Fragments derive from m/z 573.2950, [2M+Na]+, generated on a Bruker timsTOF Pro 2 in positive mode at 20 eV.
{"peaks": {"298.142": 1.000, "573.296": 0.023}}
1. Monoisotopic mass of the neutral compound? 275.1521
2. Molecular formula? C16H21NO3
